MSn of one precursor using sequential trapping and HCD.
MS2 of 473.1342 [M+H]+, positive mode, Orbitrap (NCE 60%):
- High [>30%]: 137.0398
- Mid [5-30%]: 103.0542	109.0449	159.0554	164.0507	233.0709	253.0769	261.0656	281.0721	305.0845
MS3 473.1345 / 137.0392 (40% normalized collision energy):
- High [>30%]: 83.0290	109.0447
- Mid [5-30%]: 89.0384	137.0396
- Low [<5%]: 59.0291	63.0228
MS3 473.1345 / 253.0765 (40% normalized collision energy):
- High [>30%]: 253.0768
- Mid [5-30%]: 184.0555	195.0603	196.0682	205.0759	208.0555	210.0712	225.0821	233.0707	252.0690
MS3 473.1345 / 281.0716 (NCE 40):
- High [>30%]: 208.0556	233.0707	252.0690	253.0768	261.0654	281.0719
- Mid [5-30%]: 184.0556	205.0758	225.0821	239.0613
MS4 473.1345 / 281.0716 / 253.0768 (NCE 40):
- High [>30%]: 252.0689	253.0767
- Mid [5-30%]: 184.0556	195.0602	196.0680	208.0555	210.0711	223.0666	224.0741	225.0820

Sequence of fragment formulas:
C22H17F4N6O2+, minus C14H11F3N6O gives C8H6FO+
C22H17F4N6O2+, minus C6H7F3N4 gives C16H10FN2O2+, minus CO gives C15H10FN2O+
FORMULA	C22H16F4N6O2
SMILES	O=C(c1cc(Cc2n[nH]c(=O)c3ccccc23)ccc1F)N1CCn2nc(C(F)(F)F)nc2C1
NAME	Fluzoparib
